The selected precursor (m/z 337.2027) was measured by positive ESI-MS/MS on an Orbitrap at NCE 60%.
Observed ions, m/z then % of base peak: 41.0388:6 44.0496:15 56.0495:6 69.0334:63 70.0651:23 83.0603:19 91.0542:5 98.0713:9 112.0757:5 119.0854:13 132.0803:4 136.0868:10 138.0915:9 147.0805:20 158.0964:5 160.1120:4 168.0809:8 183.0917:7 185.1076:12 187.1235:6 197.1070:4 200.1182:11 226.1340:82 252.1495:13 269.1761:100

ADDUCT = [M+H]+
PRECURSOR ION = C20H25N4O+
FORMULA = C20H24N4O
GROUPS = amide, aniline nitrogen, benzene ring, piperazine
SMILES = Cc1ccc(-c2ccc(N3CCN(C(=O)C4CC4)CC3)nn2)c(C)c1
